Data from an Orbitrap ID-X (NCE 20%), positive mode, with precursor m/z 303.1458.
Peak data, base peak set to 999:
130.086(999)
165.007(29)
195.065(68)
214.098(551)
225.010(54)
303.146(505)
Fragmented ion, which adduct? [M+H]+
Formulas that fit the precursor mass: C7H20ClFN8O2 (+1.1 ppm), C15H18N4O3 (+2.1 ppm), C11H22F3N2O2P (+4.7 ppm); 16 CHNOPSFCl formulas within 5 ppm
Write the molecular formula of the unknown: C15H18N4O3
Q: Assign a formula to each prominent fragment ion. 214.098 C12H12N3O+, 130.086 C6H12NO2+
From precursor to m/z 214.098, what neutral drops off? C3H7NO2
Structure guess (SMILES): c1(=O)ccc(-c2cccnc2)nn1CCCNC(=O)COC
